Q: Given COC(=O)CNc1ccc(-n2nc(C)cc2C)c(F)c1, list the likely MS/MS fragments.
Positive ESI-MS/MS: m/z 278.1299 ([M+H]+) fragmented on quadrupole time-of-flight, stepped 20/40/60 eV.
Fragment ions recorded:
136.0551 0.06 / 137.0527 0.10 / 148.0560 0.10 / 149.0621 0.11 / 150.0668 0.07 / 163.0671 0.15 / 164.0737 0.14 / 177.0825 0.11 / 178.0797 0.06 / 190.0878 0.06 / 218.1089 0.10 / 278.1314 1.00
